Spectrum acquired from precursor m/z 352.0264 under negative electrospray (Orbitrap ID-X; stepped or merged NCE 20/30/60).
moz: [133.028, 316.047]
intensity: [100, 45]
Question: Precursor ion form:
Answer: [M+Cl]-
Question: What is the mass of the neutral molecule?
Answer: 317.0567
Question: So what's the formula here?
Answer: C15H12ClN3O3
Question: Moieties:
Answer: methoxy, benzene ring, pyridine, aryl chloride
Question: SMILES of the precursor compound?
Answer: COc1ccc(Cc2nc(-c3ccc(=O)[nH]c3)no2)cc1Cl
Question: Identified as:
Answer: 5-{5-[(3-CHLORO-4-METHOXYPHENYL)METHYL]-1,2,4-OXADIAZOL-3-YL}-1,2-DIHYDROPYRIDIN-2-ONE
